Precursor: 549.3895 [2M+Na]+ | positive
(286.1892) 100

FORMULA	C15H25N3O
PRECURSOR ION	C30H50N6NaO2+
INSTRUMENT	Bruker timsTOF Pro 2
COLLISION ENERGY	20/40/60 eV combined
CCS	247.2
